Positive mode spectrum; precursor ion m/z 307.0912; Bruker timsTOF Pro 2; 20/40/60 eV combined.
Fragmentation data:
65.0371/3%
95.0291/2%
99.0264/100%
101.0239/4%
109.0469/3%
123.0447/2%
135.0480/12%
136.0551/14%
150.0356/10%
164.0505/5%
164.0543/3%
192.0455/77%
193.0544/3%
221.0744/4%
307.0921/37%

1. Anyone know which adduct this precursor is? [M+H-H2O]+
2. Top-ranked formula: C15H17FN2O3S
3. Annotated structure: O=C1CCc2cc(C(=O)NCC3(O)CCSC3)c(F)cc2N1
4. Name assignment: 7-fluoro-N-[(3-hydroxythiolan-3-yl)methyl]-2-oxo-1,2,3,4-tetrahydroquinoline-6-carboxamide
